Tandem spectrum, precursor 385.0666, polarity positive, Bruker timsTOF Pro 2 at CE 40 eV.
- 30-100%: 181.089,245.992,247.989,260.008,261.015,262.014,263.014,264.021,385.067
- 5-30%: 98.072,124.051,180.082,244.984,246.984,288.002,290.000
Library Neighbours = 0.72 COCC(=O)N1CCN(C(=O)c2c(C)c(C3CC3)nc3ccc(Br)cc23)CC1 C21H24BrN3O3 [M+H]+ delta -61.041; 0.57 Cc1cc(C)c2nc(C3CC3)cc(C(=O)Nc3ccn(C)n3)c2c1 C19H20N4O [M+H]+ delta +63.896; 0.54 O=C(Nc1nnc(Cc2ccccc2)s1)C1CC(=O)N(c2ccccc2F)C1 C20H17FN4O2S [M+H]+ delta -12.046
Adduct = [M+H]+
Neutral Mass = 384.0586
Formula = C18H17BrN4O
Groups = amide, benzene ring, pyridine, pyrazole, aryl bromide
Smiles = Cc1c(C2CC2)nc2ccc(Br)cc2c1C(=O)Nc1ccn(C)n1
